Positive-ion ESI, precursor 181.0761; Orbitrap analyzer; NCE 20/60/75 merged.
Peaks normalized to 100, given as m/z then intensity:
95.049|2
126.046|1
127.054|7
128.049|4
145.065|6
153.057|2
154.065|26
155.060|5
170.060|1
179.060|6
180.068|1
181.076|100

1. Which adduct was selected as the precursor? [M+H]+
2. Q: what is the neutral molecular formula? C12H8N2
3. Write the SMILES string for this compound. c1cnc2c(c1)ccc1cccnc12
4. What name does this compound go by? 1,10-phenanthroline
